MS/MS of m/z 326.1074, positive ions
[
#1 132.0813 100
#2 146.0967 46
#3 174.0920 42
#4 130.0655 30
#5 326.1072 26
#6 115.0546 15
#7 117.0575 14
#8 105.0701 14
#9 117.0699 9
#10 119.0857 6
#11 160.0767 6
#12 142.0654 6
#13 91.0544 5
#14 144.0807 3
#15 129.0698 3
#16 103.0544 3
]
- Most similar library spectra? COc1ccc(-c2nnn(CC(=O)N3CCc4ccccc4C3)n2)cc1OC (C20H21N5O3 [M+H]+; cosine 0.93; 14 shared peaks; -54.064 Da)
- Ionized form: [M+H]+
- Determine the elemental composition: C16H15N5OS
- What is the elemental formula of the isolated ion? C16H16N5OS+
- Interpreted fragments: 174.0920 C11H12NO+; 146.0967 C10H12N+; 132.0813 C9H10N+; 130.0655 C9H8N+; 115.0546 C9H7+
- What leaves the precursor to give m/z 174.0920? C5H4N4S
- What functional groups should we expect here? amide, benzene ring, thiophene
- SMILES: O=C(Cn1nnc(-c2cccs2)n1)N1CCc2ccccc2C1
- What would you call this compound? 1-(1,2,3,4-tetrahydroisoquinolin-2-yl)-2-[5-(thiophen-2-yl)-2H-1,2,3,4-tetrazol-2-yl]ethan-1-one
- Which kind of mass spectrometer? Bruker timsTOF Pro 2
- CE: 20/40/60 eV combined
- Collision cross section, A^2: 181.7
